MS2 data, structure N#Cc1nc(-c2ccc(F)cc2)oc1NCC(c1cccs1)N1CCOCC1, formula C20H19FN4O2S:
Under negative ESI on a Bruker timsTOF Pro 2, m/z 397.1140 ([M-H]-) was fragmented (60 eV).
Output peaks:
{"m_z": [106.005,174.024,201.034,214.042], "rel_int": [100,2,76,4], "ion": ["C4N3O-","C9H3FN2O-","","C11H5FN3O-"]}
